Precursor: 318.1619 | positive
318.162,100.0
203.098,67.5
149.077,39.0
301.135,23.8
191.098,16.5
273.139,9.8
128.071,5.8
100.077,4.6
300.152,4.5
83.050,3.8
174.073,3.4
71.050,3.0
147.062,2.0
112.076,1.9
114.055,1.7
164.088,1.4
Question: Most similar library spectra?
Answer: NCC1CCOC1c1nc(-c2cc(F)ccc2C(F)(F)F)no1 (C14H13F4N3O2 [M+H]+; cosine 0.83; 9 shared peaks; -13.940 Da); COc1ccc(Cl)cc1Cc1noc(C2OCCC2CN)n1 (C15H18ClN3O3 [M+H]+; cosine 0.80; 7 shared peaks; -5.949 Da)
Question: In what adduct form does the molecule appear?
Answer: [M+H]+
Question: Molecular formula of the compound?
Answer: C17H20FN3O2
Question: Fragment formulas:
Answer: 301.135 C17H18FN2O2+, 300.152 C17H19FN3O+, 273.139 C16H18FN2O+, 203.098 C12H12FN2+, 191.098 C11H12FN2+, 149.077 C10H10F+, 100.077 C5H10NO+, 83.050 C5H7O+
Question: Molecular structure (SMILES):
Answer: Cc1ccc(F)cc1C1(c2noc(C3OCCC3CN)n2)CC1
Question: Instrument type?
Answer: Bruker timsTOF Pro 2
Question: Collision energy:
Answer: 20 eV
Question: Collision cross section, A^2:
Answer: 172.0
